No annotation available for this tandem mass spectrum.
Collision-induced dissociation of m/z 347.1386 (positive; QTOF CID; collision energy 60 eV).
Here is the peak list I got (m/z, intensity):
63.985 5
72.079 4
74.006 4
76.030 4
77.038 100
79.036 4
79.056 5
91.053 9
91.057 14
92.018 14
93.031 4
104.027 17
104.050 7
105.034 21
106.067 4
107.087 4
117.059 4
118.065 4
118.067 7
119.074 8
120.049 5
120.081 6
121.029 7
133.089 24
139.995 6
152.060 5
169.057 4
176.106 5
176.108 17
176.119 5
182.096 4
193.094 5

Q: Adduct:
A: [M+Na]+
Q: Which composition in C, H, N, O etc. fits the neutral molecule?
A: C16H24N2O3S
Q: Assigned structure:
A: CCC1CN(C(=O)Cc2ccc(CN)cc2)CC(C)S1(=O)=O
